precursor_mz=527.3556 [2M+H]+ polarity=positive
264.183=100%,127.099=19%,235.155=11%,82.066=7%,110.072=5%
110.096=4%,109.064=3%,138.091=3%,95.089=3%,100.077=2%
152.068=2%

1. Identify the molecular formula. C13H21N5O
2. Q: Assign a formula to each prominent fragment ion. 264.183 C13H22N5O+; 235.155 C12H19N4O+; 127.099 C5H11N4+
3. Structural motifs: amide, secondary amine
4. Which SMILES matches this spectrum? CCn1cc(CNC(=O)C2NCC23CCCC3)nn1
5. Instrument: Bruker timsTOF Pro 2
6. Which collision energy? stepped 20/40/60 eV
7. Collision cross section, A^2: 226.9
